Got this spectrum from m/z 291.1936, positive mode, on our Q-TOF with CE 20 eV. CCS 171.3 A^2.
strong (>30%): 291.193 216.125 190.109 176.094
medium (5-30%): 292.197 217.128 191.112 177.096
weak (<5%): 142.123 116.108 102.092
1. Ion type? [M+H]+
2. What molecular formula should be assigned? C14H22N6O
3. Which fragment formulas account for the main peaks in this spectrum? 216.125 C11H14N5+, 190.109 C9H12N5+, 176.094 C8H10N5+, 142.123 C8H16NO+
4. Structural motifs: methoxy; tertiary amine; piperazine; pyrazole; pyrimidine
5. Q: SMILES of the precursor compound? COCCN1CCN(c2ncnc3c2cnn3C)CC1C
